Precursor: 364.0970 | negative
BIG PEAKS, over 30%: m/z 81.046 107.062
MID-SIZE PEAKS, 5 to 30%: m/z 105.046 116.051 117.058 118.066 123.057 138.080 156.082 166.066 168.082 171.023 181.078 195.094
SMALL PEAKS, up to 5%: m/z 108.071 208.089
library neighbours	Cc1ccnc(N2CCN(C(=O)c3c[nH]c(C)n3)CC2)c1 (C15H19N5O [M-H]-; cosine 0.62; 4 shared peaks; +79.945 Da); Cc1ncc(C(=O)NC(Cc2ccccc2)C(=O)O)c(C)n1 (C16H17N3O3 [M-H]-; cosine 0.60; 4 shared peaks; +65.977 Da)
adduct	[M-H]-
neutral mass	365.1045
formula	C16H19N3O5S
fragments	171.023 C6H7N2O2S-, 138.080 C7H10N2O-, 123.057 C6H7N2O-, 118.066 C8H8N-, 117.058 C8H7N-, 116.051 C8H6N-, 107.062 C6H7N2-, 105.046 C6H5N2-
name	1-{[1-(methoxymethyl)-3,5-dimethyl-1H-pyrazol-4-yl]sulfonyl}-2,3-dihydro-1H-indole-7-carboxylic acid
smiles	COCn1nc(C)c(S(=O)(=O)N2CCc3cccc(C(=O)O)c32)c1C
instrument	Bruker timsTOF Pro 2
collision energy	60 eV
ccs	186.5
